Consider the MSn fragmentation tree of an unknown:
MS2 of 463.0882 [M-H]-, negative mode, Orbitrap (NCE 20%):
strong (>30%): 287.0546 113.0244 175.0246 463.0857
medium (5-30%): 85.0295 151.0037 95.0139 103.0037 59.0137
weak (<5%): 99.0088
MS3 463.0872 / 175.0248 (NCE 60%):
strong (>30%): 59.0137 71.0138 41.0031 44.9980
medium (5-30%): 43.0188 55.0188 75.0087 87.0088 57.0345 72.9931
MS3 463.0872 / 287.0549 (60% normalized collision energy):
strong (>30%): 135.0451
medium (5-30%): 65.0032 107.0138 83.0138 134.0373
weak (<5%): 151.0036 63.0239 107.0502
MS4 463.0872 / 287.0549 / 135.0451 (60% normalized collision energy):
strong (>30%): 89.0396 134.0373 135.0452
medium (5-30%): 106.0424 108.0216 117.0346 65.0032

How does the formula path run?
C21H19O12-, minus C15H12O6 gives C6H7O6-
C21H19O12-, minus C6H8O6 gives C15H11O6-, minus C7H4O4 gives C8H7O2-
{"formula": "C21H20O12", "class": "Phenylpropanoids and polyketides > Flavonoids > Flavonoid glycosides", "np_class": "Shikimates and Phenylpropanoids > Flavonoids", "smiles": "O=C1CC(c2ccc(O)c(O)c2)Oc2cc(OC3OC(C(=O)O)C(O)C(O)C3O)cc(O)c21", "name": "Eriodictyol 7-O-glucuronide", "main_family": "Asteraceae"}
